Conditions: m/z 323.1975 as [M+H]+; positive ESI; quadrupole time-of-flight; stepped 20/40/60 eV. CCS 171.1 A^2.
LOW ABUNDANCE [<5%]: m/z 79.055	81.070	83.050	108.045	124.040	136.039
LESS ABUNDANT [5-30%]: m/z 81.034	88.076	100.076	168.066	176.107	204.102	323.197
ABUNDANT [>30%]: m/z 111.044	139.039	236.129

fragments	236.129 C13H18NO3+; 139.039 C7H7O3+; 111.044 C6H7O2+
neutral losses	C4H9NO (morpholine) to 236.129
diagnostic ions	100.076 = methylene-morpholinium
formula	C17H26N2O4
rdbe	6
groups	amide, methoxy, tertiary amine, piperidine, morpholine, furan
smiles	COCc1ccc(C(=O)N2CCC(C)(N3CCOCC3)CC2)o1
